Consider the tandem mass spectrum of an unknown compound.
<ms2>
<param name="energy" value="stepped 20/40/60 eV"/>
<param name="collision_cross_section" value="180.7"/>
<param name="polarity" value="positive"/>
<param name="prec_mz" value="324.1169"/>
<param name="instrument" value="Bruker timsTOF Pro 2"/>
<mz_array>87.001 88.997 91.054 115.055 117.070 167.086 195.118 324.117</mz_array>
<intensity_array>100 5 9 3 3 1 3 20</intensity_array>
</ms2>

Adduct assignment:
[M+H]+
Neutral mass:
323.1092
State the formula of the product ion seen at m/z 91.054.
C7H7+
Mass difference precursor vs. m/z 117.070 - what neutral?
C9H9N3OS
Hallmark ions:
91.054 = benzyl/tropylium
Assigned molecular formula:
C18H17N3OS
Functional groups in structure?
amide, benzene ring
Proposed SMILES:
n1ncc(C(=O)NC(C)C(c2ccccc2)c2ccccc2)s1
What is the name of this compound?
N-(1,1-diphenylpropan-2-yl)-1,2,3-thiadiazole-5-carboxamide
